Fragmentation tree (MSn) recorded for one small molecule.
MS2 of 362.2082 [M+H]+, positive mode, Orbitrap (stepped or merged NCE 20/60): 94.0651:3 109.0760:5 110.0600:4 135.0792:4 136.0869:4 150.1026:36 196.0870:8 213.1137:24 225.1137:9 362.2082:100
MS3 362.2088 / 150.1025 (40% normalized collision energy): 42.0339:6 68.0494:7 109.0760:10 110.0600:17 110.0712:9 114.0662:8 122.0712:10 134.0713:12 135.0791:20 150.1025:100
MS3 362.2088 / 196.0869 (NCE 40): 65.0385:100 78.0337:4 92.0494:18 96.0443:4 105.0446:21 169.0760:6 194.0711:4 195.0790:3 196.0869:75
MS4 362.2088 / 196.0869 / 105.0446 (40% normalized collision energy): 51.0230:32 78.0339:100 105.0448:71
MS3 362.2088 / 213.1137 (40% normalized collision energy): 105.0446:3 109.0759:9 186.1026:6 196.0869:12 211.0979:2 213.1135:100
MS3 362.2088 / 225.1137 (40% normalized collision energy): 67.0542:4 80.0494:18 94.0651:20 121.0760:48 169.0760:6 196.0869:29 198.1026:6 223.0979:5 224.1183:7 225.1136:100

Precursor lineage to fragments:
C20H24N7+, minus C12H12N4 gives C8H12N3+
C20H24N7+, minus C8H14N4 gives C12H10N3+, minus C6H5N gives C6H5N2+
C20H24N7+, minus C8H11N3 gives C12H13N4+
C20H24N7+, minus C7H11N3 gives C13H13N4+
1. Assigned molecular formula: C20H23N7
2. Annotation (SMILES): Cc1nc(C2CCCN(c3nc(-c4cccnc4)nc4c3CCC4)C2)n[nH]1
